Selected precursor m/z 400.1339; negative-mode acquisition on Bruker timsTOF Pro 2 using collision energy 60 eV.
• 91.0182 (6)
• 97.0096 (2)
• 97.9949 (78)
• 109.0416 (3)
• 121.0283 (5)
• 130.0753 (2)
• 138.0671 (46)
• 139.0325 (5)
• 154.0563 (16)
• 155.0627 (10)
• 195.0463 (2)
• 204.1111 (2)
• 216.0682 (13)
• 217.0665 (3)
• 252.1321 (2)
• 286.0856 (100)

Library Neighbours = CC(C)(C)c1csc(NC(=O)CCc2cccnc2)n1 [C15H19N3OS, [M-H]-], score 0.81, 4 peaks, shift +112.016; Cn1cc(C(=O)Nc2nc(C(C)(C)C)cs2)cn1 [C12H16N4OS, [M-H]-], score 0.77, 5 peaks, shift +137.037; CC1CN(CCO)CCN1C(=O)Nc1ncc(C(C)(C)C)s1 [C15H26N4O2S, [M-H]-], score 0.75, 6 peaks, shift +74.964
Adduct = [M-H]-
Neutral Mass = 401.1409
Formula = C20H23N3O4S
Fragments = 216.0682 C12H10NO3-; 139.0325 C6H7N2S-; 121.0283 C7H5O2-; 109.0416 C5H5N2O-; 97.9949 C3H2N2S-; 91.0182 C6H3O-
Name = 1-(1,3-dioxaindane-5-carbonyl)-N-(4-tert-butyl-1,3-thiazol-2-yl)pyrrolidine-2-carboxamide
Smiles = CC(C)(C)c1csc(NC(=O)C2CCCN2C(=O)c2ccc3c(c2)OCO3)n1
